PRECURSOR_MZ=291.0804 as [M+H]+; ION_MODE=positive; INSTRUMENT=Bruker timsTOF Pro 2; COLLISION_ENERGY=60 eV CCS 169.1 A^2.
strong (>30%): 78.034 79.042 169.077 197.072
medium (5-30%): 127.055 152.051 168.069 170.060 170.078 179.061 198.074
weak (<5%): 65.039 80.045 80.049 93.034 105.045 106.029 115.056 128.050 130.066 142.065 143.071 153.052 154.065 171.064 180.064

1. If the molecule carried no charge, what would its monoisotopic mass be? 290.0725
2. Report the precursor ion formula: C14H15N2O3S+
3. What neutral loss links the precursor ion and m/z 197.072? C2H6O2S
4. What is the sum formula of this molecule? C14H14N2O3S
5. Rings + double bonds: 9
6. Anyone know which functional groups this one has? amide, benzene ring, pyridine
7. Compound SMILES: CCS(=O)(=O)c1ccccc1NC(=O)c1cccnc1
